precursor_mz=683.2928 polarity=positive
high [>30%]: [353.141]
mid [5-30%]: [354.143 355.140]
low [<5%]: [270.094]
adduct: [2M+Na]+
formula: C17H22N4OS
precursor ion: C34H44N8NaO2S2+
fragments: 353.141 C17H22N4NaOS+
groups: amide, thioether, benzene ring, piperidine
smiles: Cn1cnnc1SCC(=O)N1CCC(Cc2ccccc2)CC1
instrument: Bruker timsTOF Pro 2
collision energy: stepped 20/40/60 eV
ccs: 268.9
